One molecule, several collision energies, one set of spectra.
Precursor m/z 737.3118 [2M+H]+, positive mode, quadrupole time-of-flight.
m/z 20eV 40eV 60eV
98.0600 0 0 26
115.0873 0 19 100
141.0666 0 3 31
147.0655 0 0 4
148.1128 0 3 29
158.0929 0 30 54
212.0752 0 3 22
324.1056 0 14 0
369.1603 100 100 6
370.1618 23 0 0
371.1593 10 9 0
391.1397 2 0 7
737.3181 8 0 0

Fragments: 158.0929 C6H12N3O2+, 141.0666 C6H9N2O2+, 115.0873 C5H11N2O+, 98.0600 C5H8NO+
Formula: C16H24N4O4S
Smiles: c1(S(=O)(=O)N(C)C)ccc(C(C)NC(=O)NCC2CCC(=O)N2)cc1
Name: 1-{1-[4-(dimethylsulfamoyl)phenyl]ethyl}-3-{[(2S)-5-oxopyrrolidin-2-yl]methyl}urea
